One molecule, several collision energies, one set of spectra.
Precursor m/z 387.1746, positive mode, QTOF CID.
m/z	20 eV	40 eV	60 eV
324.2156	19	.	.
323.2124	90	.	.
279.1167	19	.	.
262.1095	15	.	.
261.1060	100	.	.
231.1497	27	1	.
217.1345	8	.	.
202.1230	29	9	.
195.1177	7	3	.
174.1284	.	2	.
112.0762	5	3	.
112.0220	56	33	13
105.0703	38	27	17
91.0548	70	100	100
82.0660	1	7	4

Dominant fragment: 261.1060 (C14H17N2OS+) at low energy, 91.0548 (C7H7+) at high energy.
Q: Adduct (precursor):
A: [M+H]+
Q: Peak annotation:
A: 279.1167 C14H19N2O2S+; 261.1060 C14H17N2OS+; 231.1497 C14H19N2O+; 202.1230 C13H16NO+; 112.0220 C5H6NS+; 105.0703 C8H9+; 91.0548 C7H7+
Q: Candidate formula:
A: C21H26N2O3S
Q: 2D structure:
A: Cc1ccc(CNC(=O)C2CCN(S(=O)(=O)Cc3ccccc3)CC2)cc1
Q: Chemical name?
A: N-[(4-methylphenyl)methyl]-1-phenylmethanesulfonylpiperidine-4-carboxamide
